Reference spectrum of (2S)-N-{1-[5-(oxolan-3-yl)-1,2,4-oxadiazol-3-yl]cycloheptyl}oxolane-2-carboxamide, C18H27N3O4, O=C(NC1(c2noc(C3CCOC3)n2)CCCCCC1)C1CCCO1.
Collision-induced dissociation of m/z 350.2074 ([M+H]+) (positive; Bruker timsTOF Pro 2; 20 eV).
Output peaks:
  (71.050 0.09) "C4H7O+"
  (99.045 0.07) "C5H7O2+"
  (112.113 0.14) "C7H14N+"
  (116.072 0.24) "C5H10NO2+"
  (137.108 0.78) "C8H13N2+"
  (210.149 0.29) "C12H20NO2+"
  (235.144 1.00) "C13H19N2O2+"
  (350.208 0.45) "C18H28N3O4+"
